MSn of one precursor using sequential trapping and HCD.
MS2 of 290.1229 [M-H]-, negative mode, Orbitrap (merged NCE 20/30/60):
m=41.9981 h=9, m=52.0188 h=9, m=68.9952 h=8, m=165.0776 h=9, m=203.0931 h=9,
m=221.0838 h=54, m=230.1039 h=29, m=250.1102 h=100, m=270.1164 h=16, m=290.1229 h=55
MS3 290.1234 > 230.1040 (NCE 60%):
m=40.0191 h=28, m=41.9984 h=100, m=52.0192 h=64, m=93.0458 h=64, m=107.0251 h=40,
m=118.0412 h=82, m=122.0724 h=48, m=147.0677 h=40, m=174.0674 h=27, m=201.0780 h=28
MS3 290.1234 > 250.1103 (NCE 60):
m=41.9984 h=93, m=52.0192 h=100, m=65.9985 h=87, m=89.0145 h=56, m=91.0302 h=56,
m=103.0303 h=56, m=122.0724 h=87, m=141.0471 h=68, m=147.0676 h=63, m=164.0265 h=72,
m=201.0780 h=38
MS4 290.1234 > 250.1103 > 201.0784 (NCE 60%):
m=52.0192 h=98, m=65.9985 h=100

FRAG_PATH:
C11H15F3N5O- -(F3H3)-> C11H12N5O-
C11H15F3N5O- -(F2H2)-> C11H13FN5O- -(CH4FN)-> C10H9N4O-
1. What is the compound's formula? C11H16F3N5O
2. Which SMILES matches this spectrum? NCCC(NC(=O)c1n[nH]c2c1CNCC2)C(F)(F)F
